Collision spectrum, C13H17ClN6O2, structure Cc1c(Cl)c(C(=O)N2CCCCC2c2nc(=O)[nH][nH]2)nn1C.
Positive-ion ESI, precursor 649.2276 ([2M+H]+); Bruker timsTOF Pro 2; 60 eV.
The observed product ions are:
137.061 11
157.016 100 C6H6ClN2O+
240.089 15
